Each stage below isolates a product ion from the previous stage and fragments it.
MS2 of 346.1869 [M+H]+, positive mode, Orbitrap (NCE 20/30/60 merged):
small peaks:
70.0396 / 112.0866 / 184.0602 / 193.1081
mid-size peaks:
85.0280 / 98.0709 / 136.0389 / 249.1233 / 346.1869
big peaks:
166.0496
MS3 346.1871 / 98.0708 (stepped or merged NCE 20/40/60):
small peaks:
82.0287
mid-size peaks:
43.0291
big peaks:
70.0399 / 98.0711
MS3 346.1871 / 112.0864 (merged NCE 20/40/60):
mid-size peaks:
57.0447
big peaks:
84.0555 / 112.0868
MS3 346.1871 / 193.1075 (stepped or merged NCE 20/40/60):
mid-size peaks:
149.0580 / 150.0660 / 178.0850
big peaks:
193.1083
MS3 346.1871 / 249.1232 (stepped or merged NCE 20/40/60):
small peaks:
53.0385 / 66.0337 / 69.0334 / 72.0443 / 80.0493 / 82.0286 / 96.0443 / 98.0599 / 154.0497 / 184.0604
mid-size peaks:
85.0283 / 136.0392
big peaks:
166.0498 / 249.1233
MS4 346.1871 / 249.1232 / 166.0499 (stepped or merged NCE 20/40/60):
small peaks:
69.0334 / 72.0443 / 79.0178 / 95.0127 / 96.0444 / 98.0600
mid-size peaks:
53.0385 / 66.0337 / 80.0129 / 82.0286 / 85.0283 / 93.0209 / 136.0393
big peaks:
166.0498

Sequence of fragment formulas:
C17H24N5O3+, minus C13H16N2O3 gives C4H8N3+
C17H24N5O3+, minus C12H14N2O3 gives C5H10N3+
C17H24N5O3+, minus C8H11NO2 gives C9H13N4O+
C17H24N5O3+, minus C4H7N3 gives C13H17N2O3+, minus C5H9N gives C8H8NO3+
{"formula": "C17H23N5O3", "smiles": "CCn1cnnc1C1CCCCN1C(=O)c1ccc(OC)nc1OC", "name": "3-[2-(4-ETHYL-4H-1,2,4-TRIAZOL-3-YL)PIPERIDINE-1-CARBONYL]-2,6-DIMETHOXYPYRIDINE"}
